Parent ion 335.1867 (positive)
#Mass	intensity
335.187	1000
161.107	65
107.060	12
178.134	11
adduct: [M+H]+
formula: C20H22N4O
precursor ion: C20H23N4O+
fragments: 161.107 C10H13N2+
smiles: C1CCC(CNC(=O)CCc2ccc(C#N)cc2)N1c1ccccn1
instrument: Orbitrap ID-X
collision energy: 20% (normalized)
